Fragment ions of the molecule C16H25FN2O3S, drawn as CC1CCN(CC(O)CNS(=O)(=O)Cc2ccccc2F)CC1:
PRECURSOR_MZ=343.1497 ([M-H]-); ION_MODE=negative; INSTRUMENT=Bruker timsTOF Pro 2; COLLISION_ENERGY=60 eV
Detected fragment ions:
mz_array = np.array([63.964, 78.974, 78.976, 92.049, 92.052, 102.037, 104.050, 116.051])
intensity_array = np.array([999, 282, 102, 93, 219, 112, 102, 95])
Ion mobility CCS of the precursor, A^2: 185.1
